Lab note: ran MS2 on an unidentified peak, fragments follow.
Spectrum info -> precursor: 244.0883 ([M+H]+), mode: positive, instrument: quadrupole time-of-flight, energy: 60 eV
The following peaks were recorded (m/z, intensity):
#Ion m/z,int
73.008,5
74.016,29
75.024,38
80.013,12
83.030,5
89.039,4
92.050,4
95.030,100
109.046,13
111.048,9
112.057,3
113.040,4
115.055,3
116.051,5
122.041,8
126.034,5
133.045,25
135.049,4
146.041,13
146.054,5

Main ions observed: 109.046 C7H6F+; 95.030 C6H4F+; 80.013 C4H2NO+
Formula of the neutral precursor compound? C13H10FN3O
Key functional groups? nitrile; benzene ring; aryl fluoride
Can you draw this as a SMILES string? N#CCCn1nc(-c2ccc(F)cc2)ccc1=O
